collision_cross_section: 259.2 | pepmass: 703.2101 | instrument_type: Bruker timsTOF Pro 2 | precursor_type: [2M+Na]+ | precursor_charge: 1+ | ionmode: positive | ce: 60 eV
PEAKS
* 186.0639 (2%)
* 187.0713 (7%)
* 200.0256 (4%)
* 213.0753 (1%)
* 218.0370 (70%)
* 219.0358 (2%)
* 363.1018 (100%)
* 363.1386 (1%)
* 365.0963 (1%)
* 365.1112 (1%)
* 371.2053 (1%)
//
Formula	C16H16N6OS
Smiles	Cn1cc(N2CCC(Sc3ncn(-c4ccccc4)n3)C2=O)cn1
